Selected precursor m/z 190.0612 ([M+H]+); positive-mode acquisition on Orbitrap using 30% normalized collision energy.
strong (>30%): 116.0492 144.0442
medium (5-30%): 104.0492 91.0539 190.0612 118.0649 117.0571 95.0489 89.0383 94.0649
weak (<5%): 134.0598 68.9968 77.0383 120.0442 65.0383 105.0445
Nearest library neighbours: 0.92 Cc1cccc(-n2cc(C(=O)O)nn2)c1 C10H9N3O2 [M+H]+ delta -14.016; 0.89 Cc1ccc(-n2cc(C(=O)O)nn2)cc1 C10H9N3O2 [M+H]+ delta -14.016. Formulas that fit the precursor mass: C9H7N3O2 (+0.5 ppm), C6H11ClF3N (+3.8 ppm), C4H10F3N3S (-4.4 ppm). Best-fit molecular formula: C9H7N3O2. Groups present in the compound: carboxylic acid, benzene ring. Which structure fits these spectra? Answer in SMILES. c1ccccc1-n1cc(C(=O)O)nn1.
